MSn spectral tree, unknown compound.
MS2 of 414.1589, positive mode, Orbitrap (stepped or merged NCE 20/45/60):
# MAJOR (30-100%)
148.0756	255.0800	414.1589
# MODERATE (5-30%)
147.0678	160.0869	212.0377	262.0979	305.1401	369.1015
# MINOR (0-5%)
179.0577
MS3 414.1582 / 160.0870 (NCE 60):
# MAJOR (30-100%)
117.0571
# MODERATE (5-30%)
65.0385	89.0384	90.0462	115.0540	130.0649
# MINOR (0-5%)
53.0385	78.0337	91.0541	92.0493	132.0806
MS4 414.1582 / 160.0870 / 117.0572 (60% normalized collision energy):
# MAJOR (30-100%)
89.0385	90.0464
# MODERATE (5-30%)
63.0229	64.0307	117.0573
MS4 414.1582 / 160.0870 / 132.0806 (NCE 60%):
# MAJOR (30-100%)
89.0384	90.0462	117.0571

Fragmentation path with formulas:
C20H24N5O3S+, minus C11H14N2O3S gives C9H10N3+, minus CH3N2 gives C8H7N+
C20H24N5O3S+, minus C11H14N2O3S gives C9H10N3+, minus N2 gives C9H10N+
Question: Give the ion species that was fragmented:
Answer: [M+H]+
Question: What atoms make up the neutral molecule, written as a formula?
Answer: C20H23N5O3S
Question: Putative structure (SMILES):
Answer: O=C(NCCn1nc(-c2cccnc2)cc1C)c1ccc(S(=O)(=O)N(C)C)cc1
